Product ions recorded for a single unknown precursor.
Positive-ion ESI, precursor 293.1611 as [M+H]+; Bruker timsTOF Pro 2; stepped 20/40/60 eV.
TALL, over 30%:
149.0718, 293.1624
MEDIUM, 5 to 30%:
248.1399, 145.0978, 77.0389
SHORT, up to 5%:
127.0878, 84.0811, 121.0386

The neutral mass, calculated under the [M+H]+ assumption, is 293.1611 - 1.0073 = 292.1538 Da.
A 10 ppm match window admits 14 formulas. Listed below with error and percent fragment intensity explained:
C14H20N4O3 +1.0 ppm, 98%
C11H21FN4O4 -2.9 ppm, 23%
C8H21N8O2P +4.5 ppm, 27%
C12H25N2O4P -4.7 ppm, 23%
C12H17FN8 -7.5 ppm, 82%
Evidence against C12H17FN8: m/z 248.1399 is matched only by C13H18N3O2+ from C14H20N4O3.
Fragment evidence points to C14H20N4O3; deviation +1.0 ppm, 7 rings plus double bonds.
Assign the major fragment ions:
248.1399 C13H18N3O2+, loss of formamide (or NH3 + CO) (CH3NO)
149.0718 C8H9N2O+, loss of C6H12N2O2
145.0978 C6H13N2O2+, loss of C8H8N2O
127.0878 C6H11N2O+, loss of C8H10N2O2
84.0811 C5H10N+, loss of C9H11N3O3; tetrahydropyridinium (piperidine type)
Bond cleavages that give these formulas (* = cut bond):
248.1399 *C1(O)CCCN(C(=O)c2[nH]nc3c2CCCC3)C1
149.0718 *C(=O)c1[nH]nc2c1CCCC2
145.0978 *N1CCCC(O)(C(N)=O)C1
127.0878 *N1CCCC(*)(C(N)=O)C1
Solution: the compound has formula C14H20N4O3 and SMILES NC(=O)C1(O)CCCN(C(=O)c2[nH]nc3c2CCCC3)C1.
